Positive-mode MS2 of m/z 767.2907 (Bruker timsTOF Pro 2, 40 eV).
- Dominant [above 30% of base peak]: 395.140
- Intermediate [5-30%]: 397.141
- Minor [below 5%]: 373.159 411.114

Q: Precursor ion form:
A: [2M+Na]+
Q: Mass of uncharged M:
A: 372.1508
Q: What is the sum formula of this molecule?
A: C20H24N2O3S
